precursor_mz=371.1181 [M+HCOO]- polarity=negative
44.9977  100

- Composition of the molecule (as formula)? C17H18N4OS
- What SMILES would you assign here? CCC(C(=O)NCc1cn(-c2cccs2)nn1)c1ccccc1
- MS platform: Orbitrap ID-X
- CE: 20% (normalized)
